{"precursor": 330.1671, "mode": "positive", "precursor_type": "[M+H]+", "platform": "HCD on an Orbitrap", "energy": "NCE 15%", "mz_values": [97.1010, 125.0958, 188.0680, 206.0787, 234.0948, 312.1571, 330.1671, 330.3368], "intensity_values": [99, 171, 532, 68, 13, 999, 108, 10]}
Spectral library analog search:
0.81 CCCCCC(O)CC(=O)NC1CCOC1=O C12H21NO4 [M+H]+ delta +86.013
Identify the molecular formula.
C17H22F3NO2
Which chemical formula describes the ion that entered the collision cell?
C17H23F3NO2+
Which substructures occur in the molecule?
amide, alcohol, benzene ring, trifluoromethyl
Enter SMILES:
O=C(CC1CCCCC1)NCC(O)c1ccc(C(F)(F)F)cc1
